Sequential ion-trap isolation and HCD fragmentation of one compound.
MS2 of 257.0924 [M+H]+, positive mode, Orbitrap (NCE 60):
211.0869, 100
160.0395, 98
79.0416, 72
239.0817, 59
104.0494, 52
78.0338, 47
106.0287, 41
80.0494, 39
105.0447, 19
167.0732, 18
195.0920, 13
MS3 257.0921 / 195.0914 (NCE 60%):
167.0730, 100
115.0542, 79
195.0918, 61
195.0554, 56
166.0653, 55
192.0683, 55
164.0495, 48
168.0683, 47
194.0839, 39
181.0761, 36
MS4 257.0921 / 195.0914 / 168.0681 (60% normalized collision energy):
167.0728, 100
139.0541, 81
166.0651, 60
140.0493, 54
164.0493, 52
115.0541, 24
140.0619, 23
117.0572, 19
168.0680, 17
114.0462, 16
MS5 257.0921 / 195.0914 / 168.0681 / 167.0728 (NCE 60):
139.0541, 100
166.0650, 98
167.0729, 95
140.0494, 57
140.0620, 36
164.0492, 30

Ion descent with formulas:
C14H13N2O3+, minus CH2O3 gives C13H11N2+, minus C2H3 gives C11H8N2+
Question: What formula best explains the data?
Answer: C14H12N2O3
Question: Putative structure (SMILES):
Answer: Cc1cccc(C(=O)O)c1NC(=O)c1ccncc1
Question: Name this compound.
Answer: 3-methyl-2-(pyridine-4-amido)benzoic acid
